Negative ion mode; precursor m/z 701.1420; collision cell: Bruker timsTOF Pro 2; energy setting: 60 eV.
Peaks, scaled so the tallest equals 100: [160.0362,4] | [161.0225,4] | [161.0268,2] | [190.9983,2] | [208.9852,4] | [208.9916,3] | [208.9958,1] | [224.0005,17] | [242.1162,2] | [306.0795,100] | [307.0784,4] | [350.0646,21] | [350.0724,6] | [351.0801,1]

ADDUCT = [2M-H]-
NEUTRAL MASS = 351.0752
FORMULA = C14H16F3NO4S
RDBE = 6
SMILES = O=C(O)CCC1CCCN1S(=O)(=O)c1cccc(C(F)(F)F)c1
